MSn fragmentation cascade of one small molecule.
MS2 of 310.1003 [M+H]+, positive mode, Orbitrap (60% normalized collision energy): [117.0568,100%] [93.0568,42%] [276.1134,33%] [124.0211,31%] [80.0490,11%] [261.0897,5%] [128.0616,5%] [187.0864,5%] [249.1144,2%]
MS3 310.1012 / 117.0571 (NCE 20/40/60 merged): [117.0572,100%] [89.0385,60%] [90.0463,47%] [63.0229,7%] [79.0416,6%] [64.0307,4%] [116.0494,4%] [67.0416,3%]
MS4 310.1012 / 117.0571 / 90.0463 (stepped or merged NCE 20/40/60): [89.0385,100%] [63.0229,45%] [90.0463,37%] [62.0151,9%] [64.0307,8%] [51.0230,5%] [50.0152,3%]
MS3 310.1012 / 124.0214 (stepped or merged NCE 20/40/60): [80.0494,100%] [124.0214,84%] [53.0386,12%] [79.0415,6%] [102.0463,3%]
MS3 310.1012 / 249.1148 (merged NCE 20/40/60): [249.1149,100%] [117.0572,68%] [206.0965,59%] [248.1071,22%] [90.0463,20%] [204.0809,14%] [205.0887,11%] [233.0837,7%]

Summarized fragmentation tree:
C17H16N3OS+, minus C11H10N2O gives C6H6NS+
Suggest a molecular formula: C17H15N3OS. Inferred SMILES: COc1cccc(-c2ccc(SCc3ccncc3)nn2)c1.
